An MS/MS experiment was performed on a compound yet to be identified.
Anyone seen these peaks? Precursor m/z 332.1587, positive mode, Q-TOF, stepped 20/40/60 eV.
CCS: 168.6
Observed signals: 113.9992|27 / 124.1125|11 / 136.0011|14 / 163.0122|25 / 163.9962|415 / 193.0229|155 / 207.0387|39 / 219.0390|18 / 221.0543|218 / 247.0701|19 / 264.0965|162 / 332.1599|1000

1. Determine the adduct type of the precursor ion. [M+H]+
2. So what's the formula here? C15H20F3N3O2
3. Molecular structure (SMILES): O=C(c1ncoc1C(F)(F)F)N1CCCN(C2CCCC2)CC1
4. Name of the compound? 1-cyclopentyl-4-[5-(trifluoromethyl)-1,3-oxazole-4-carbonyl]-1,4-diazepane
